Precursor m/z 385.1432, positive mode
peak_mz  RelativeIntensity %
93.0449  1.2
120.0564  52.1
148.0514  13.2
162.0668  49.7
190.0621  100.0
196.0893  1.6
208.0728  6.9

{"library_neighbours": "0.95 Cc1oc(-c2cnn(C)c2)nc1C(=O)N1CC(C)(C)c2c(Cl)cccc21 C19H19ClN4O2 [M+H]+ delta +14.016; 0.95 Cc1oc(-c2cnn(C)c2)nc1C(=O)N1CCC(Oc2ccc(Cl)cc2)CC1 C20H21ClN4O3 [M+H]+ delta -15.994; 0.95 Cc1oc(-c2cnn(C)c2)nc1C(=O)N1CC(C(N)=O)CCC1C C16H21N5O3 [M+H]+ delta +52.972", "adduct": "[M+H]+", "neutral_mass": "384.1353", "formula": "C20H21ClN4O2", "precursor_ion": "C20H22ClN4O2+", "fragments": "162.0668 C8H8N3O+, 148.0514 C7H6N3O+, 120.0564 C6H6N3+", "smiles": "Cc1oc(-c2cnn(C)c2)nc1C(=O)N1CCC(c2ccc(Cl)cc2)CC1", "instrument": "Bruker timsTOF Pro 2", "collision_energy": "40 eV", "ccs": "201.0"}
